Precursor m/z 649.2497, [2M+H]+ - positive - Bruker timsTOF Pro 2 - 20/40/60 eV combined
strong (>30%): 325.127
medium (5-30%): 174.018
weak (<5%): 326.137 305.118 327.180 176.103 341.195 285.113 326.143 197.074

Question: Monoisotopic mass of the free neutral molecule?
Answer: 324.1198
Question: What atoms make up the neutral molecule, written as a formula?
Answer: C15H15F3N4O
Question: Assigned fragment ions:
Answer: 325.127 C15H16F3N4O+
